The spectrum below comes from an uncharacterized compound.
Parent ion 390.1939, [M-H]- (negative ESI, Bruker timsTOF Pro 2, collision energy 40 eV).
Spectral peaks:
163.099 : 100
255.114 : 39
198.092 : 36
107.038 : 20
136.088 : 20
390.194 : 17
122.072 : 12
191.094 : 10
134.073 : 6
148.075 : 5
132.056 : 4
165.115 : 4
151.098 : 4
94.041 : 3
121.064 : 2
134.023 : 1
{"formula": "C22H25N5O2", "smiles": "C1C(c2nnc[nH]2)CCCN1CC(=O)Nc1ccc(Oc2cccc(C)c2)cc1", "name": "N-[4-(3-methylphenoxy)phenyl]-2-[3-(4H-1,2,4-triazol-3-yl)piperidin-1-yl]acetamide"}
